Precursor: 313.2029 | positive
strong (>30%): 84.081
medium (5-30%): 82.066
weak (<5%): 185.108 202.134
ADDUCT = [M+H]+
NEUTRAL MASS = 312.1950
FORMULA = C18H24N4O
FRAGMENTS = 84.081 C5H10N+; 82.066 C5H8N+
GROUPS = amide, tertiary amine, benzene ring, pyrrolidine, pyrazole
SMILES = CC(C)c1c(NC(=O)C2CCCN2C)cnn1-c1ccccc1
NAME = 1-methyl-N-[1-phenyl-5-(propan-2-yl)-1H-pyrazol-4-yl]pyrrolidine-2-carboxamide
INSTRUMENT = Bruker timsTOF Pro 2
COLLISION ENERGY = 40 eV
CCS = 178.7
